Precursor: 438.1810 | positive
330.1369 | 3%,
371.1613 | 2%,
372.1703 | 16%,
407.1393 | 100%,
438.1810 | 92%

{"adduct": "[M+H]+", "formula": "C22H24ClN7O", "precursor_ion": "C22H25ClN7O+", "fragments": "407.1393 C21H20ClN6O+", "groups": "amide, secondary amine, aniline nitrogen, benzene ring, piperazine, pyrimidine, aryl chloride", "smiles": "CNC(=O)c1ccccc1Nc1nc(Nc2ccc(N3CCNCC3)cc2)ncc1Cl", "instrument": "Orbitrap ID-X", "collision_energy": "NCE 20"}
